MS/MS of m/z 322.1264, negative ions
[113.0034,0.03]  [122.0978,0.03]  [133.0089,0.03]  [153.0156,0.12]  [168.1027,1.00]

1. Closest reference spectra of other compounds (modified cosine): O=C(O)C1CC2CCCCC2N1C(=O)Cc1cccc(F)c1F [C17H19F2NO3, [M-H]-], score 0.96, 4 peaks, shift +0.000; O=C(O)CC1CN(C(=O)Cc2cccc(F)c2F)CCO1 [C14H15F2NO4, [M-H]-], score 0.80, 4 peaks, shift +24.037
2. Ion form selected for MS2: [M-H]-
3. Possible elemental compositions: C17H19F2NO3 (+1.2 ppm), C11H21N3O8 (+2.5 ppm), C11H21F4NO5 (-5.9 ppm); 37 CHNOPSFCl formulas within 10 ppm
4. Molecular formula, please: C17H19F2NO3
5. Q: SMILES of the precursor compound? O=C(O)C1CC2CCCCC2N1C(=O)Cc1cc(F)ccc1F
6. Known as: 1-[2-(2,5-difluorophenyl)acetyl]-octahydro-1H-indole-2-carboxylic acid
7. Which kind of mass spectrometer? Bruker timsTOF Pro 2
8. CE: 60 eV
9. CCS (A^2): 176.1
